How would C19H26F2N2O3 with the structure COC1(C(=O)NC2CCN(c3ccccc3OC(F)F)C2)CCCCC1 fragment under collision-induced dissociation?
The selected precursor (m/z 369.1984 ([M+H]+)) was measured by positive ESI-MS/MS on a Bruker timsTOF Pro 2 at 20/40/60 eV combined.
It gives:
mz,intensity,formula
79.056,4,
81.071,17,C6H9+
109.066,6,
113.097,15,C7H13O+
144.082,3,
152.052,3,
172.076,15,C11H10NO+
212.089,18,C11H12F2NO+
235.089,14,
255.095,18,C12H13F2N2O2+
337.174,25,C18H23F2N2O2+
369.200,100,C19H27F2N2O3+
